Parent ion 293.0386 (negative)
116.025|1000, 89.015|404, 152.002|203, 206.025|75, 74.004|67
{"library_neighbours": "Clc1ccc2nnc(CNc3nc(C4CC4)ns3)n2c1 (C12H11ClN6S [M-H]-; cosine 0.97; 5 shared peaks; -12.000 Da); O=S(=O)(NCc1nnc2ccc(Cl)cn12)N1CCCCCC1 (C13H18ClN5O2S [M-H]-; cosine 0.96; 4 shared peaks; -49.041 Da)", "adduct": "[M-H]-", "neutral_mass": "294.0454", "formula": "C11H11ClN6S", "smiles": "CCc1nsc(NCc2nnc3ccc(Cl)cn23)n1", "name": "N-({6-chloro-[1,2,4]triazolo[4,3-a]pyridin-3-yl}methyl)-3-ethyl-1,2,4-thiadiazol-5-amine", "instrument": "Bruker timsTOF Pro 2", "collision_energy": "40 eV", "ccs": "164.6"}
